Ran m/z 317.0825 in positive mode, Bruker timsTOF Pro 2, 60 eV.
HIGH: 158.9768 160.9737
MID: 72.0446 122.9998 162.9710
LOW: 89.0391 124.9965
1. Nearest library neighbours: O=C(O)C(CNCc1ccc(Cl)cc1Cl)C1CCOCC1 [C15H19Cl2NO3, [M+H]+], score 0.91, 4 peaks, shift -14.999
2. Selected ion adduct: [M+H]+
3. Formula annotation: C14H18Cl2N2O2
4. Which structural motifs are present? amide; benzene ring; aryl chloride
5. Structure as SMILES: C(CNC(C)=O)C(=O)NCC(C)c1c(Cl)cccc1Cl
